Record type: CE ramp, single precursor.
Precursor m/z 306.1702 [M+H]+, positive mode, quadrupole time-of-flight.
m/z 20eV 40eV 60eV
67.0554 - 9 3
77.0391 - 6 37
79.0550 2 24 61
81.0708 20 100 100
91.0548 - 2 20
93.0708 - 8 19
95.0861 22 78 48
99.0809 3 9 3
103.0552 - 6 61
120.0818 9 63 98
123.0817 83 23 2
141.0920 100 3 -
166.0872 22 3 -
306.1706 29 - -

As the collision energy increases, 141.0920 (C8H13O2+) gives way to 81.0708 (C6H9+) as the dominant ion.
Formula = C17H23NO4
Smiles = CC1CCC(CCC(=O)NC(Cc2ccccc2)C(=O)O)O1
Name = (2R)-2-[3-(5-methyloxolan-2-yl)propanamido]-3-phenylpropanoic acid
